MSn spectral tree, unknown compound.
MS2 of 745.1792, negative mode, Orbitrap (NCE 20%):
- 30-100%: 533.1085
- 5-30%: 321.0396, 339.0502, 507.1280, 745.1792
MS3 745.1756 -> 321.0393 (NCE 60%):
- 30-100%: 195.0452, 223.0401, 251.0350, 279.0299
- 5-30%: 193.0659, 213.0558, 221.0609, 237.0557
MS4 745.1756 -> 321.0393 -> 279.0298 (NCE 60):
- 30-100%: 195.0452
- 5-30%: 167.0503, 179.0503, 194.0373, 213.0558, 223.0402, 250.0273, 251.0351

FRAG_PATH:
C38H33O16- -(C20H24O10)-> C18H9O6- -(C2H2O)-> C16H7O5-
Question: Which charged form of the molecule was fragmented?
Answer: [M-H]-
Question: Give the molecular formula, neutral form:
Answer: C38H34O16
Question: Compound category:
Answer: Phenylpropanoids and polyketides > 2-arylbenzofuran flavonoids
Question: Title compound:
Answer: Dimethyl lithospermate B
Question: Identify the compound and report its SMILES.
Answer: COC(=O)C(Cc1ccc(O)c(O)c1)OC(=O)C=Cc1ccc(O)c2c1C(C(=O)OC(Cc1ccc(O)c(O)c1)C(=O)OC)C(c1ccc(O)c(O)c1)O2
Question: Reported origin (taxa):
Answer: Salvia przewalskii, Cynoglossum stylosum
